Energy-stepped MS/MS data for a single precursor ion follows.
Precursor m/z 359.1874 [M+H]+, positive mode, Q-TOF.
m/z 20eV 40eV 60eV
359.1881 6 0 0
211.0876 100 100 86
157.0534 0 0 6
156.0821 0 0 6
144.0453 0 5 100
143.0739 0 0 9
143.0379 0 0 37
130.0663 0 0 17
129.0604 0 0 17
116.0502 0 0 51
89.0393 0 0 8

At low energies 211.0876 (C13H11N2O+) dominates the spectrum; 144.0453 (C9H6NO+) does so at high energies.
Question: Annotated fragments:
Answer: 211.0876 C13H11N2O+; 144.0453 C9H6NO+; 130.0663 C9H8N+; 116.0502 C8H6N+
Question: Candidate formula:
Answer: C22H22N4O
Question: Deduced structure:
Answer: C1CC1N(Cc1ccccn1)C(=O)c1cn(CCCC#N)c2ccccc12
